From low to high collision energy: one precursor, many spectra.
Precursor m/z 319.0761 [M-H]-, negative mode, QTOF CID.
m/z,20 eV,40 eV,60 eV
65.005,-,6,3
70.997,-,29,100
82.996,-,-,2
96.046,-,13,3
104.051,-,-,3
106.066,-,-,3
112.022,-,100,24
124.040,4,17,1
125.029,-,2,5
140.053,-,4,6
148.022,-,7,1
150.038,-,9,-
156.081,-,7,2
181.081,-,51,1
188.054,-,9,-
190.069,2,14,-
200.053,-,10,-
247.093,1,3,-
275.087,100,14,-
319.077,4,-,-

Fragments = 275.087 C14H15N2O2S-; 181.081 C9H13N2S-; 124.040 C6H6NO2-; 112.022 C5H6NS-; 96.046 C5H6NO-
Formula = C15H16N2O4S
Smiles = o1cc(C(=O)O)cc1C(=O)N(C)C1CCCc2nc(C)sc21
